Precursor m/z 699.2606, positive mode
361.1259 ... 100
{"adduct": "[2M+Na]+", "formula": "C16H17F3N4O", "precursor_ion": "C32H34F6N8NaO2+", "instrument": "Bruker timsTOF Pro 2", "collision_energy": "stepped 20/40/60 eV", "ccs": "279.0"}
